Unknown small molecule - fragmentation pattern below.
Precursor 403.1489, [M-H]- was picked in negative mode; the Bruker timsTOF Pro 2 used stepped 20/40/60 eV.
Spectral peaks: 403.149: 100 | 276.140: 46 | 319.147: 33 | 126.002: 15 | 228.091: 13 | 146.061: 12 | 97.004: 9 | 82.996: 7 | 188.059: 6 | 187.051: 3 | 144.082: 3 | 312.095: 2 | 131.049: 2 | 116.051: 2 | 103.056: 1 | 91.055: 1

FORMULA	C24H24N2O2S
SMILES	O=C(NC(Cc1ccccc1)C(=O)NC1CCCc2ccccc21)c1cccs1
